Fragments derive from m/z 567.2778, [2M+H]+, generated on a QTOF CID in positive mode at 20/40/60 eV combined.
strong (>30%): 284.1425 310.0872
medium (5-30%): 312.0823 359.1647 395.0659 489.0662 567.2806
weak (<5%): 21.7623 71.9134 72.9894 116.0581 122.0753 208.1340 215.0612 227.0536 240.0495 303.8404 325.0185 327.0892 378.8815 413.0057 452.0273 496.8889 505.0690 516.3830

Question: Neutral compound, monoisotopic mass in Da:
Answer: 283.1354
Question: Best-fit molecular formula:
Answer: C13H21N3O2S
Question: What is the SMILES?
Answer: CSC1(CNC(=O)Nc2cc(C(C)(C)C)on2)CC1
